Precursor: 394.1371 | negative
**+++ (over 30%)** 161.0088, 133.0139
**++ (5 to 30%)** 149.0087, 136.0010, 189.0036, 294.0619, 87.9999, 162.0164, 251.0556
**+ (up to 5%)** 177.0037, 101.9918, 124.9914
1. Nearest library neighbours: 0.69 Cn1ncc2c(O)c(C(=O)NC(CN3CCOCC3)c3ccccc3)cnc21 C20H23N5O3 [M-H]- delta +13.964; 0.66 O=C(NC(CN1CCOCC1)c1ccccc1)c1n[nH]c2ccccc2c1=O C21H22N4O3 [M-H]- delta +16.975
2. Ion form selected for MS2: [M-H]-
3. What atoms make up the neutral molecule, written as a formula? C19H20F3N3O3
4. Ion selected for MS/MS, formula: C19H19F3N3O3-
5. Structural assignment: O=C(NC(CN1CCOCC1)c1ccccc1)c1cc(C(F)(F)F)c[nH]c1=O
6. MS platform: Orbitrap ID-X
7. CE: 60% (normalized)
